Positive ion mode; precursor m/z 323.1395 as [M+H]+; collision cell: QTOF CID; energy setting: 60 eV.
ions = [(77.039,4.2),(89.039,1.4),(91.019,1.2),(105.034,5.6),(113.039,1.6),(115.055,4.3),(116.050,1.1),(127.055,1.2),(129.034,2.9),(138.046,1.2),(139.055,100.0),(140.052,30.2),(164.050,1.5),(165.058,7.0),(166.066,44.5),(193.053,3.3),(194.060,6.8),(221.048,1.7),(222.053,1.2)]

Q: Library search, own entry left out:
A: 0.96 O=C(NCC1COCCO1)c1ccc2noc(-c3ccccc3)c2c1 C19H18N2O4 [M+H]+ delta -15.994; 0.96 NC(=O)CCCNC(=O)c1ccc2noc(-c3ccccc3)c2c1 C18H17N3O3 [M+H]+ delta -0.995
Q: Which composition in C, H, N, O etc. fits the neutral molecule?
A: C19H18N2O3
Q: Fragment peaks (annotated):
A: 194.060 C13H8NO+, 166.066 C12H8N+, 165.058 C12H7N+
Q: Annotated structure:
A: CC1COCCN1C(=O)c1ccc2noc(-c3ccccc3)c2c1
